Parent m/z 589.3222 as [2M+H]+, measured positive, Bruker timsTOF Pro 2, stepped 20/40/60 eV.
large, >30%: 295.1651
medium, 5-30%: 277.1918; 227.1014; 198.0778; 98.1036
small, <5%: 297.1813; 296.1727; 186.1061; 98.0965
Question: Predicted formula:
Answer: C15H22N2O4
Question: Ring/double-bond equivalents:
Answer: 6
Question: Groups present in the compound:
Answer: carboxylic acid, amide, lactam, pyrrolidine
Question: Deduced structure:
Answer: O=C(O)C1CCN(C(=O)C2CC(=O)N(C3CCCC3)C2)C1
